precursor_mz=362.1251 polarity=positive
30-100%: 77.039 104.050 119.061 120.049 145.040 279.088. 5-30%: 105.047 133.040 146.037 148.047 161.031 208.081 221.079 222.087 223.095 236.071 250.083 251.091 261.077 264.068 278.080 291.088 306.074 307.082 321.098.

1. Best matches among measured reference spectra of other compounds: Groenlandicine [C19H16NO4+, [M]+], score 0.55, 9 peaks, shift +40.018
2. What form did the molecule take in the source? [M+H]+
3. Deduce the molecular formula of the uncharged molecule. C19H15N5O3
4. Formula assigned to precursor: C19H16N5O3+
5. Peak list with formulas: 321.098 C17H13N4O3+, 307.082 C16H11N4O3+, 291.088 C16H11N4O2+, 279.088 C15H11N4O2+, 261.077 C15H9N4O+, 77.039 C6H5+
6. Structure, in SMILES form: COc1cc2c(cc1OC)n(CC#N)c(=O)n1nc(-c3ccccc3)nc21
7. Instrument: Bruker timsTOF Pro 2
8. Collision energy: 60 eV
9. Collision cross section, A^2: 188.2
